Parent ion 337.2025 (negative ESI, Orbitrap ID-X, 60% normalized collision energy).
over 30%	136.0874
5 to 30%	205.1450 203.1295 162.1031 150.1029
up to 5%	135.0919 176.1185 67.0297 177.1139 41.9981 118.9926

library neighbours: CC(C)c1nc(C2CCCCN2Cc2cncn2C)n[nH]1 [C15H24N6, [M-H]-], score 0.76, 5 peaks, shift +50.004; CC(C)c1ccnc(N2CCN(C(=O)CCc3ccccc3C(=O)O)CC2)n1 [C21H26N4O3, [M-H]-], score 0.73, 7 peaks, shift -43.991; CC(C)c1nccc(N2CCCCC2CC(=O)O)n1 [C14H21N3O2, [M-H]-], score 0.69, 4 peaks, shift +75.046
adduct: [M-H]-
candidate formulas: C20H34S2 (-1.2 ppm), C20H26N4O (-2.6 ppm), C13H31N4O4P (+4.4 ppm), C17H35FOS2 (-4.6 ppm); 13 CHNOPSFCl formulas within 5 ppm
formula: C20H26N4O
fragments: 205.1450 C11H17N4-; 203.1295 C11H15N4-; 136.0874 C7H10N3-
groups: amide, benzene ring, pyrrolidine, pyrimidine
smiles: CC(C)c1nccc(NC2CCN(C(=O)CCc3ccccc3)C2)n1
